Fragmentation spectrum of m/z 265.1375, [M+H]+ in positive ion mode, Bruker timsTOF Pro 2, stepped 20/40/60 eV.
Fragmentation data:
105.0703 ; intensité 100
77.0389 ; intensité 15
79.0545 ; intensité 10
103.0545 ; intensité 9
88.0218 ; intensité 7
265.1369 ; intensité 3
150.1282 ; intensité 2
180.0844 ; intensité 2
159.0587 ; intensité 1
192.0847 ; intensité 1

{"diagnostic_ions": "77.0389 = phenyl", "formula": "C14H20N2OS", "rdbe": "6", "smiles": "C(c1ccccc1C)N(CC)C(=O)C1CSCN1", "name": "N-ethyl-N-[(2-methylphenyl)methyl]-1,3-thiazolidine-4-carboxamide"}
